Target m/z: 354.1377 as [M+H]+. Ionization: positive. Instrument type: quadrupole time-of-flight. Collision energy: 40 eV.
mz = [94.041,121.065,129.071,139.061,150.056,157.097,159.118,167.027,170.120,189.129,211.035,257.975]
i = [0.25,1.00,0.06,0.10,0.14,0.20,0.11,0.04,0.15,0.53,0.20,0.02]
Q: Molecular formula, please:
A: C17H23NO5S
Q: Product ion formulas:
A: 167.027 C4H9NO4S+, 129.071 C10H9+, 121.065 C8H9O+, 94.041 C6H6O+
Q: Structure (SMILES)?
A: c1(CCS(=O)(=O)N2CCCCC2CC(=O)O)ccc2c(c1)CCO2
